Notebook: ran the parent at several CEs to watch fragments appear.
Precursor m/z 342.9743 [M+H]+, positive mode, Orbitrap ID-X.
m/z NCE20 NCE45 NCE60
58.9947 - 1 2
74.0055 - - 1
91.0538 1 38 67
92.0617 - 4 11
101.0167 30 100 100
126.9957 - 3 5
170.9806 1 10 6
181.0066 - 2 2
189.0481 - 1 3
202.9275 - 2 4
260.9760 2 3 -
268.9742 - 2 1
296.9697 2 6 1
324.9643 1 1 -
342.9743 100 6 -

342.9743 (C12H12BrN2O3S+) rules the low-energy spectrum, and 101.0167 (C3H5N2S+) rules the high-energy one.
FRAGMENTS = 170.9806 C7H8Br+; 101.0167 C3H5N2S+; 92.0617 C7H8+; 91.0538 C7H7+
FORMULA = C12H11BrN2O3S
SMILES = O=C(Nc1nccs1)C1C2CC3C(OC(=O)C31)C2Br
NAME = 6-bromo-2-oxo-N-(1,3-thiazol-2-yl)hexahydro-2H-3,5-methanocyclopenta[b]furan-7-carboxamide
